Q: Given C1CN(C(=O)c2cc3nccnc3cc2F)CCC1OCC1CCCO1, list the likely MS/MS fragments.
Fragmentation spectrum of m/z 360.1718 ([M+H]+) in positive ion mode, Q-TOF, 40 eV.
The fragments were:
over 30%: 175.031 [C9H4FN2O+]. 5 to 30%: 147.036 [C8H4FN2+], 258.104 [C14H13FN3O+]. up to 5%: 204.058 [C10H7FN3O+].
